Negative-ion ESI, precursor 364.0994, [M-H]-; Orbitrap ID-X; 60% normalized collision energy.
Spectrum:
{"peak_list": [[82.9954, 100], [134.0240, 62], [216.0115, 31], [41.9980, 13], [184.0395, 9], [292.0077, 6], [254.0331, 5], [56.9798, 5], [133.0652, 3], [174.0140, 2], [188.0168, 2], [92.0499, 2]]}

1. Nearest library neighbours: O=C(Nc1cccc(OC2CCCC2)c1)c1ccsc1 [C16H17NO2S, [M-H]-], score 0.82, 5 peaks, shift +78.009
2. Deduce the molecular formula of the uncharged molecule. C21H19NO3S
3. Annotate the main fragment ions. 216.0115 C11H6NO2S-; 134.0240 C7H4NO2-; 82.9954 C4H3S-
4. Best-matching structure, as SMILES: Cc1ccc(C(=O)COc2cccc(NC(=O)c3cccs3)c2)cc1C
